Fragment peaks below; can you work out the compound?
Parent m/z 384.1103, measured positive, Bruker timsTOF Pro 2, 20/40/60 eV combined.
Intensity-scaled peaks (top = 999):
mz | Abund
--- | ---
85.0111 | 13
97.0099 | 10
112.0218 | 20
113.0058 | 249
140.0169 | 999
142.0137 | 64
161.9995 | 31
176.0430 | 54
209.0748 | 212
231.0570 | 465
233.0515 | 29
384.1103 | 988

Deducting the [M+Na]+ adduct from the precursor gives 384.1103 - 22.9892 = 361.1211 Da.
86 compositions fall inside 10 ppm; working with C16H19N5O3S (+0.6 ppm; RDBE 10).
Which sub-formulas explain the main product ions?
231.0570 C10H12N2NaOS+, loss of C6H7N3O2
209.0748 C10H13N2OS+, loss of C6H6N3NaO2
176.0430 C6H7N3NaO2+, loss of C10H12N2OS
161.9995 C6H5NNaOS+, loss of C10H14N4O2
140.0169 C6H6NOS+, loss of C10H13N4NaO2
113.0058 C5H5OS+, loss of C11H14N5NaO2
Assign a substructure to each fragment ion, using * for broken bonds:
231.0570 *C1CCCN1Cc1cc(C(N)=O)cs1
209.0748 *C1CCCN1Cc1cc(C(N)=O)cs1
176.0430 *c1nc(C(=O)NC2CC2)no1
161.9995 *Cc1cc(C(N)=O)cs1
Match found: C16H19N5O3S / C(=O)(NC1CC1)c1noc(C2CCCN2Cc2cc(C(N)=O)cs2)n1
